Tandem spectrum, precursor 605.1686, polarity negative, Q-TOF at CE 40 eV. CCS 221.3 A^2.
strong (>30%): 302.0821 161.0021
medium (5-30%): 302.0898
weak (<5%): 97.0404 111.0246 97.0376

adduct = [2M-H]-
formula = C11H17N3O5S
smiles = Cc1onc(N)c1S(=O)(=O)N1C(C(=O)O)CCC1(C)C
name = 1-[(3-amino-5-methyl-1,2-oxazol-4-yl)sulfonyl]-5,5-dimethylpyrrolidine-2-carboxylic acid
